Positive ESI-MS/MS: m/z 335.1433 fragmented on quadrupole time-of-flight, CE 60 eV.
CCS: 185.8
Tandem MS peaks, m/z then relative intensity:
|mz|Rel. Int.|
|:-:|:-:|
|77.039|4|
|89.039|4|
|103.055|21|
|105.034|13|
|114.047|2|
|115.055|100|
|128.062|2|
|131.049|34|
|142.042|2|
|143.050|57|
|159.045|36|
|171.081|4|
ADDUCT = [M+H]+
NEUTRAL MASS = 334.1351
DIAGNOSTIC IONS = 77.039 = phenyl
FORMULA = C17H22N2O3S
GROUPS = primary amine, sulfonamide, benzene ring
SMILES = CCOc1ccc(S(=O)(=O)NCC(N)C2CC2)c2ccccc12
